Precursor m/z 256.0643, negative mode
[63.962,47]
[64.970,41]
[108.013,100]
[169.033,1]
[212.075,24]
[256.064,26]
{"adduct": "[M-H]-", "formula": "C11H15NO4S", "fragments": "212.075 C10H14NO2S-, 108.013 C2H6NO2S-, 64.970 HO2S-, 63.962 O2S-", "neutral_losses": "CO2 (carbon dioxide) to 212.075", "smiles": "c1(C)cc(C(=O)O)cc(S(=O)(=O)N(C)C)c1C", "name": "3-(dimethylsulfamoyl)-4,5-dimethylbenzoic acid", "instrument": "Orbitrap ID-X", "collision_energy": "NCE 20/30/60 merged"}
